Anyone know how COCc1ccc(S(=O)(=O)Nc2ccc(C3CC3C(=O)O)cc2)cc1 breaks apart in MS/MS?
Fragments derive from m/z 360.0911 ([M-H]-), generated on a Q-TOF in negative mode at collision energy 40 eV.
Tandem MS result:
185.028 [100.0]
316.101 [59.5]
121.066 [54.4]
285.082 [27.4]
132.082 [22.8]
220.113 [19.5]
360.090 [16.3]
168.997 [14.7]
121.030 [13.8]
131.074 [13.8]
276.069 [12.3]
155.017 [11.9]
CCS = 191.9
